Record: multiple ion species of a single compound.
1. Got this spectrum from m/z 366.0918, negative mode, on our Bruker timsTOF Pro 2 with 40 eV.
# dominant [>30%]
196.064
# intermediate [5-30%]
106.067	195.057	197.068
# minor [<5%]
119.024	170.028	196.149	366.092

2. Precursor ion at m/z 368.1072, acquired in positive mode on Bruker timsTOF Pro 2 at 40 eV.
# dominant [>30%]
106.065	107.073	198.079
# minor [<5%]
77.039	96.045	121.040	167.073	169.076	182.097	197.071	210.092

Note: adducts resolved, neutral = 367.0991 from 366.0918 as [M-H]-; 367.0999 from 368.1072 as [M+H]+.
FORMULA: C19H17N3O3S
FRAGMENTS: from the [M+H]+ precursor, 198.079 C12H10N2O+; 107.073 C7H9N+; 106.065 C7H8N+
SMILES: O=S(=O)(Nc1ccc(C)cc1)c1cccc(C(=O)Nc2cccnc2)c1
NAME: 3-[(4-methylphenyl)sulfamoyl]-N-(pyridin-3-yl)benzamide
